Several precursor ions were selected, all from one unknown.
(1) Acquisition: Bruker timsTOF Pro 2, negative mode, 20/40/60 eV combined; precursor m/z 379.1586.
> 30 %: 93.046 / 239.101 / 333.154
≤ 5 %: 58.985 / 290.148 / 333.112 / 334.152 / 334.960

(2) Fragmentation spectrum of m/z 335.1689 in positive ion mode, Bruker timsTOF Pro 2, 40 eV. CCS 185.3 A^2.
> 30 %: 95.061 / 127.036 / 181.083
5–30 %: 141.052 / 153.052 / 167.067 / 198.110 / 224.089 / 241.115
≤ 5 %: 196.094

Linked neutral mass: 334.1604 from 379.1586 as [M+HCOO]-; 334.1616 from 335.1689 as [M+H]+
Proposed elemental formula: C17H20F2N4O
Product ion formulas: from the [M+H]+ precursor, 224.089 C12H12F2NO+; 198.110 C11H14F2N+; 181.083 C11H11F2+; 153.052 C9H7F2+; 127.036 C7H5F2+
Output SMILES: CC(NC(=O)N1CCC(c2ccc(F)c(F)c2)CC1)c1cn[nH]c1
